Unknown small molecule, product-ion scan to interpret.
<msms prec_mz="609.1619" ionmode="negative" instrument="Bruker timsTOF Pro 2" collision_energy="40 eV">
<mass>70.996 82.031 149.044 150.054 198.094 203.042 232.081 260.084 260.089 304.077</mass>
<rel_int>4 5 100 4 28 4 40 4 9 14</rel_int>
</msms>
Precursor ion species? [2M-H]-. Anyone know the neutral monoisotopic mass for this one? 305.0834. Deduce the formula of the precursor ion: C28H29N6O6S2-. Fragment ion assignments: 82.031 C4H4NO-. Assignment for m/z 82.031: C4H4NO-. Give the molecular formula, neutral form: C14H15N3O3S. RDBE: 9. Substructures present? carboxylic acid; amide; benzene ring. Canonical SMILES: CCC(NC(=O)c1snnc1C)(C(=O)O)c1ccccc1.
